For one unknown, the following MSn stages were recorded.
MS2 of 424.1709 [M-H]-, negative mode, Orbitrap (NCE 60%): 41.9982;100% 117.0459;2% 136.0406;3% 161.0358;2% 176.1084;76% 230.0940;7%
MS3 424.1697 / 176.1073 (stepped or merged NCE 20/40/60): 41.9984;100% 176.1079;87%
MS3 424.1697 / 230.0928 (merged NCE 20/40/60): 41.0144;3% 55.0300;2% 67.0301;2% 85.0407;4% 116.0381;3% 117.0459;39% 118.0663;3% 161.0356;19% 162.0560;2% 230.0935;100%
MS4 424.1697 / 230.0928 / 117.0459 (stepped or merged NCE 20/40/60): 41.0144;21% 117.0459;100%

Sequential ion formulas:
C23H26N3O3S-, minus C12H12N2O2S gives C11H14NO-
{"formula": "C23H27N3O3S", "name": "4-tert-butyl-N-{[2-(morpholin-4-ylcarbonyl)phenyl]carbamothioyl}benzamide", "smiles": "CC(C)(C)c1ccc(C(=O)NC(=S)Nc2ccccc2C(=O)N2CCOCC2)cc1"}
